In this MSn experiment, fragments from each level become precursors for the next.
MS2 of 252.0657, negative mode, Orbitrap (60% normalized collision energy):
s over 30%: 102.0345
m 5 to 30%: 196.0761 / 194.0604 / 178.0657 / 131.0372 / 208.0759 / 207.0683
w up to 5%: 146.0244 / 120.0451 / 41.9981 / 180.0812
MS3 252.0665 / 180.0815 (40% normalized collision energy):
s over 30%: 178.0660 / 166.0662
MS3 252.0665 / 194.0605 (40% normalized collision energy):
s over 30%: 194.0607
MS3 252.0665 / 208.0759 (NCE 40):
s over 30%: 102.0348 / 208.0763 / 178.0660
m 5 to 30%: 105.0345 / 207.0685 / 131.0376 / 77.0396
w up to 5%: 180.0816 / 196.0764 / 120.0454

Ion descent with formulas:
C15H10NO3-, minus C2O3 gives C13H10N-
C15H10NO3-, minus C2H2O2 gives C13H8NO-
C15H10NO3-, minus CO2 gives C14H10NO-
{"adduct": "[M-H]-", "formula": "C15H11NO3", "name": "Cridanimod", "smiles": "O=C(O)Cn1c2ccccc2c(=O)c2ccccc21"}
